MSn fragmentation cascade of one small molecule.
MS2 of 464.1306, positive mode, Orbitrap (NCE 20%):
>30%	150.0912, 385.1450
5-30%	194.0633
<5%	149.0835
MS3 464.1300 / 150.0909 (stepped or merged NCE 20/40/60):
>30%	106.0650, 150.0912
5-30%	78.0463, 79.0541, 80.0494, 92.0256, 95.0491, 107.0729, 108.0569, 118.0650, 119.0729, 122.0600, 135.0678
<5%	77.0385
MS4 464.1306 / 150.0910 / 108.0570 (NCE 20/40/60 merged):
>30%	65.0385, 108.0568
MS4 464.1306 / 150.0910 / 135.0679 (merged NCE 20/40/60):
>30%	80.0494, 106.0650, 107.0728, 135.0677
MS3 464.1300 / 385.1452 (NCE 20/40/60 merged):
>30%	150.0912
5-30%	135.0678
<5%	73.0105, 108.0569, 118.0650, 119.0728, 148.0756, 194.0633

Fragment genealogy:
C21H26N3O5S2+, minus C12H14N2O4S2 gives C9H12NO+, minus C2H4N gives C7H8O+
C21H26N3O5S2+, minus C12H14N2O4S2 gives C9H12NO+, minus CH3 gives C8H9NO+
C21H26N3O5S2+, minus CH3O2S gives C20H23N3O3S+
- State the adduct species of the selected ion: [M+H]+
- Best-fit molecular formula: C21H25N3O5S2
- Structural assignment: COc1ccc(N(C(C)C(=O)NN=Cc2ccc(OC3CSC3)cc2)S(C)(=O)=O)cc1
- Assigned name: N-(4-methoxyphenyl)-N-(1-methyl-2-oxo-2-{2-[4-(3-thietanyloxy)benzylidene]hydrazino}ethyl)methanesulfonamide
